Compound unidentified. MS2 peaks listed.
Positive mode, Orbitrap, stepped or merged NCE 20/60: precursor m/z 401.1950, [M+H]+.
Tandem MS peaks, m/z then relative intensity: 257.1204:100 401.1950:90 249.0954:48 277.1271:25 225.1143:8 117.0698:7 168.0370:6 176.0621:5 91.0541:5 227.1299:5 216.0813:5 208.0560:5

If [M+H]+ is correct, the neutral compound is 401.1950 - 1.0073 = 400.1877 Da.
Accurate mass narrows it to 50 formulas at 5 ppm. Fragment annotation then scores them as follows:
C22H23F3N4 +0.6 ppm, 100%
C21H30F2O3S -1.6 ppm, 89%
C17H21FN10O -1.6 ppm, 100%
Equal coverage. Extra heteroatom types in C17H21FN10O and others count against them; C22H23F3N4 stands (+0.6 ppm, RDBE 12).
Fragment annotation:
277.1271 C14H15F2N4+, loss of C8H9F
257.1204 C14H14FN4+, loss of C8H10F2
249.0954 C12H11F2N4+, loss of C10H13F
225.1143 C13H13N4+, loss of C9H11F3
117.0698 C9H9+, loss of C13H15F3N4
Output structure FC(F)(F)c1c(N2CCC(c3ccccc3)CC2)ccn2c(CC3CC3)nnc12, formula C22H23F3N4.
